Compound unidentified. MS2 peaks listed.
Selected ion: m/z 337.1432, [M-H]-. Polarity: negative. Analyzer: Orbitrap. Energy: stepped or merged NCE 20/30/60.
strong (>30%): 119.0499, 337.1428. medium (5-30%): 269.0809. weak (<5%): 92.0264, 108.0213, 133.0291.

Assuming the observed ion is [M-H]-, M is 337.1432 + 1.0073 = 338.1505 Da.
29 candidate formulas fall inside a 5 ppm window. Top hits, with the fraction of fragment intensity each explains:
C16H23ClN4O2 -1.4 ppm, 100%
C11H20F2N6O4 -2.8 ppm, 98%
C21H22O4 -3.9 ppm, 100%
C12H24FN4O4P -4.3 ppm, 98%
Rather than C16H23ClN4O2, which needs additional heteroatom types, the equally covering C21H22O4 is selected (-3.9 ppm, RDBE 11).
Reading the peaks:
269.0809 C16H13O4-, loss of isoprene (C5H8)
119.0499 C8H7O-, loss of C13H14O3
Substructures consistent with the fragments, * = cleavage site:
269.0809 *c1cc2c(cc1OC)OC(c1ccc(O)cc1)CC2=O
119.0499 *CC(*)c1ccc(O)cc1
NP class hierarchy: Shikimates and Phenylpropanoids; Flavonoids
Everything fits Bavachinin, C21H22O4, SMILES COc1cc2c(cc1CC=C(C)C)C(=O)CC(c1ccc(O)cc1)O2.
